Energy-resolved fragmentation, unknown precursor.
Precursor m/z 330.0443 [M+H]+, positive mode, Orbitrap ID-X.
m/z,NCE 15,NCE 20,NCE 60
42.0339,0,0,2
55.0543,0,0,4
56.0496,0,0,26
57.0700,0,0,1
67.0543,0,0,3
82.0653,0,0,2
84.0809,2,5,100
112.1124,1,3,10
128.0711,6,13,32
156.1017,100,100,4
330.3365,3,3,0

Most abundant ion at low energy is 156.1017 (C8H14NO2+); at high energy it is 84.0809 (C5H10N+).
Fragments: 156.1017 C8H14NO2+, 128.0711 C6H10NO2+, 84.0809 C5H10N+, 56.0496 C3H6N+
Formula: C12H16BrN3O3
Smiles: CCOC(=O)N1CCCC(Oc2ncc(Br)cn2)C1
